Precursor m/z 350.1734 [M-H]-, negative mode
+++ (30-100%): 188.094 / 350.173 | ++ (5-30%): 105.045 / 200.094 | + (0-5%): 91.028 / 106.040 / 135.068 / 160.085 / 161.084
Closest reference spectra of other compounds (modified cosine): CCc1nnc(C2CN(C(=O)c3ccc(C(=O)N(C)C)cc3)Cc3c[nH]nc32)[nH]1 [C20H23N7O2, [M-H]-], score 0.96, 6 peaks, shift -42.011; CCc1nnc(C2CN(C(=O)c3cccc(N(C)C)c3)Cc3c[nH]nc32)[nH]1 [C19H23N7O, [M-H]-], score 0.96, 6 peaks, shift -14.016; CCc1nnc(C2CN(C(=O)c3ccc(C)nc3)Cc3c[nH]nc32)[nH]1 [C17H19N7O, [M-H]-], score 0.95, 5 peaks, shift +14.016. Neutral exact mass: 351.1808. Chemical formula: C18H21N7O. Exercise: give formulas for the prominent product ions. 200.094 C10H10N5-, 188.094 C9H10N5-, 105.045 C6H5N2-. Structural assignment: C1c2c[nH]nc2C(c2nnc(CC)[nH]2)CN1C(=O)c1cncc(CC)c1. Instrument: Bruker timsTOF Pro 2. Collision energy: 20/40/60 eV combined. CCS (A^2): 195.4.
